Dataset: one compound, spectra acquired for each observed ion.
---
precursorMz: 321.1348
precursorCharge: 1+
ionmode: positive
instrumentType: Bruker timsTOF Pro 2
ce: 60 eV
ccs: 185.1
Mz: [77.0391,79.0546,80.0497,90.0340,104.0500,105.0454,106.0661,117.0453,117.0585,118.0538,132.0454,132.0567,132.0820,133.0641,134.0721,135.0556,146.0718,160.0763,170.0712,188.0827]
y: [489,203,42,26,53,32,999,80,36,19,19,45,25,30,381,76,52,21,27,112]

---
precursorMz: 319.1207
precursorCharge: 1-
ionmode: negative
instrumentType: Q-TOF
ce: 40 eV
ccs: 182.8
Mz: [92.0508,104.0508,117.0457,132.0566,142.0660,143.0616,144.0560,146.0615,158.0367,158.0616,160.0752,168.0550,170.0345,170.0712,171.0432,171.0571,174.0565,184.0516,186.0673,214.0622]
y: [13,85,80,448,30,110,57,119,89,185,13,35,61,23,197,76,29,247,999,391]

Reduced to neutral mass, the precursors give 320.1275 from 321.1348 as [M+H]+; 320.1280 from 319.1207 as [M-H]-.
- Empirical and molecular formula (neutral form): C18H16N4O2
- Assign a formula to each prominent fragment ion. from the [M-H]- precursor, 214.0622 C11H8N3O2-, 186.0673 C10H8N3O-, 184.0516 C10H6N3O-, 158.0616 C10H8NO-, 132.0566 C7H6N3-
- Resolved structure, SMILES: c1c(NC(=O)C2CC(=O)N(c3ccccc3)C2)ccc2c[nH]nc12
